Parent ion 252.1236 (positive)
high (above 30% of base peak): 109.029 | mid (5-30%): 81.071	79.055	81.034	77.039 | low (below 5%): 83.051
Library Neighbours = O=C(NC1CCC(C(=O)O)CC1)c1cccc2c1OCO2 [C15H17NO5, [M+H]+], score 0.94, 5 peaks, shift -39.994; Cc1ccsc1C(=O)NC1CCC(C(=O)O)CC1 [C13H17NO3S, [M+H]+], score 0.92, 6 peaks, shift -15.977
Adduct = [M+H]+
Neutral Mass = 251.1158
Formula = C13H17NO4
Precursor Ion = C13H18NO4+
Groups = carboxylic acid, amide, furan
Smiles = Cc1ccoc1C(=O)NC1CCC(C(=O)O)CC1
Instrument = Bruker timsTOF Pro 2
Collision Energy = 60 eV
Ccs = 158.4
